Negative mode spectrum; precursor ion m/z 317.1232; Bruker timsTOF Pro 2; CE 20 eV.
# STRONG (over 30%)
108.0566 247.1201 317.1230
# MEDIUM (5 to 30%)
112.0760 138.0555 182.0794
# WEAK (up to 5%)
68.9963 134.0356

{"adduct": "[M-H]-", "candidate_formulas": "C13H17F3N4O2 (+0.4 ppm), C8H18ClF3N8 (+3.1 ppm), C18H22O3S (+4.7 ppm), C8H20F2N6O3S (+6.0 ppm), C13H20F2N4OS (-6.6 ppm); 47 CHNOPSFCl formulas within 10 ppm", "formula": "C13H17F3N4O2", "smiles": "Cc1nccc(NC(=O)N2CCCC(O)(C(F)(F)F)CC2)n1"}
